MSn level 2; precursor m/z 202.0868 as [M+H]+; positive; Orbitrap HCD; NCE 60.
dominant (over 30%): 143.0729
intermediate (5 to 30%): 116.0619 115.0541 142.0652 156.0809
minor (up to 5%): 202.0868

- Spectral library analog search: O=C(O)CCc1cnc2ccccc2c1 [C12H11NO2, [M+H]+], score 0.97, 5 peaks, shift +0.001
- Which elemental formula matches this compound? C12H11NO2
- Mass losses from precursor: CH2O2 (formic acid (or H2O + CO)) to 156.0809; C2H4O2 (acetic acid) to 142.0652
- Functional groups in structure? carboxylic acid, benzene ring, pyridine
- Canonical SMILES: O=C(O)CCc1cncc2ccccc12
